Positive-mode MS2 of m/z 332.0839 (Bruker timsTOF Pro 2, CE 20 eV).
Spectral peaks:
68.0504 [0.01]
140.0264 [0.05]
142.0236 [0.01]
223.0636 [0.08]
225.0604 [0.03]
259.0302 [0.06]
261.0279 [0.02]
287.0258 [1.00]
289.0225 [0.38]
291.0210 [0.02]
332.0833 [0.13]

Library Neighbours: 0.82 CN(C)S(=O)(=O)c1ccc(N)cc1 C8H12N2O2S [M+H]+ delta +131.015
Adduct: [M+H]+
Neutral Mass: 331.0757
Formula: C13H18ClN3O3S
Smiles: CN(C)S(=O)(=O)N(C)C1CCN(c2ccccc2Cl)C1=O
